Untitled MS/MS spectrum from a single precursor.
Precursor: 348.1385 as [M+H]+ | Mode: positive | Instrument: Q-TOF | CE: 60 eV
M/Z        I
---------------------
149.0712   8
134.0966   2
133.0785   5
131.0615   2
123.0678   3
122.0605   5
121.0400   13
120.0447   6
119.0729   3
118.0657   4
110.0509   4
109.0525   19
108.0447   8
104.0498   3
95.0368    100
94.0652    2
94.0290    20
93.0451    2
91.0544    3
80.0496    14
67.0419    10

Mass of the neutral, [M+H]+ basis: 348.1385 - 1.0073 = 347.1312 Da
Taking C17H21N3O3S from the 73 candidates at 10 ppm (+2.5 ppm error, RDBE 9).
Fragment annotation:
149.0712 C8H9N2O+, loss of C9H13NO2S
121.0400 C6H5N2O+, loss of C11H17NO2S
109.0525 C6H7NO+, loss of C11H15N2O2S
95.0368 C5H5NO+, loss of C12H17N2O2S
94.0290 C5H4NO+, loss of C12H18N2O2S
80.0496 C5H6N+, loss of C12H16N2O3S
67.0419 C4H5N+, loss of C13H17N2O3S
Which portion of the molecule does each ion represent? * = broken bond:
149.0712 *N1CC(C)Oc2ncccc21
95.0368 *Oc1ncccc1*
94.0290 *Oc1ncccc1*
80.0496 *c1cccnc1*
The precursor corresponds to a C17H21N3O3S species with structure Cc1ccc(S(=O)(=O)N2CC(C)Oc3ncccc32)cc1N(C)C.
